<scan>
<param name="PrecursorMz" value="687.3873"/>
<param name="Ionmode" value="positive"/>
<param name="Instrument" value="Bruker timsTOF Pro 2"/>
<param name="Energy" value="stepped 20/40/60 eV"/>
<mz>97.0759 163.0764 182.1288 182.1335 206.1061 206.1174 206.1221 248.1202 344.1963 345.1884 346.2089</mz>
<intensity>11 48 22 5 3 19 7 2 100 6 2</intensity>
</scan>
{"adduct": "[2M+H]+", "formula": "C19H25N3O3", "precursor_ion": "C38H51N6O6+", "rdbe": "9", "smiles": "Cc1n[nH]c(C)c1C1COCCN1C(=O)c1ccc(C(C)C)cc1O", "name": "2-[3-(3,5-dimethyl-1H-pyrazol-4-yl)morpholine-4-carbonyl]-5-(propan-2-yl)phenol"}
